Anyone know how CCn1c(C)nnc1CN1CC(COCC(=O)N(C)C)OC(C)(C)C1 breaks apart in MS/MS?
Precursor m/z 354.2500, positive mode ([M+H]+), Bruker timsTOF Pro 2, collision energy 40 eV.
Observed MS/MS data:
{"productMz": [86.0611,98.0971,110.0970,114.0920,140.1076,158.0823,243.1712],
 "i": [4,14,2,2,100,2,32],
 "assignment": ["C4H8NO+","C6H12N+","C7H12N+","C6H12NO+","C8H14NO+","C7H12NO3+","C12H23N2O3+"]}
CCS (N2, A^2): 186.0
